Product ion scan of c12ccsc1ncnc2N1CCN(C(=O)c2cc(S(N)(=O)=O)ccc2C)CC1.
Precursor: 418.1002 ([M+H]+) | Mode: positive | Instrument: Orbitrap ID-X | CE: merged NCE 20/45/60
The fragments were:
strong (>30%): 198.0216 [C8H8NO3S+]
medium (5-30%): 418.1003 [C18H20N5O3S2+] 106.0648 [C7H8N+] 107.0488 267.0795 [C12H15N2O3S+] 79.0539
weak (<5%): 188.0374 89.0384 [C7H5+] 170.0268 [C7H8NO2S+] 178.0431 [C8H8N3S+] 153.0001 [C7H5O2S+]
